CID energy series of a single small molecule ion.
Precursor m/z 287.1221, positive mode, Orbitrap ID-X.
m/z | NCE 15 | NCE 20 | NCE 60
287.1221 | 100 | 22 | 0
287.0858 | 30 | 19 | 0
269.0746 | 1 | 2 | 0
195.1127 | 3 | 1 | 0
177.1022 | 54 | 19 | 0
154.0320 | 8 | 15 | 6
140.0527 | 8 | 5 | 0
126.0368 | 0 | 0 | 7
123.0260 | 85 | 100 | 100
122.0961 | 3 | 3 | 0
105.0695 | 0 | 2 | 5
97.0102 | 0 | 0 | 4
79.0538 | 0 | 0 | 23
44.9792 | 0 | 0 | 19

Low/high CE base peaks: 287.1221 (C16H19N2OS+) / 123.0260 (C7H7S+).
1. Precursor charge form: [M+H-H2O]+
2. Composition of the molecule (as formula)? C16H20N2O2S
3. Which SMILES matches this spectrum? s1ccc(C(O)CCNC(=O)NCCc2ccccc2)c1
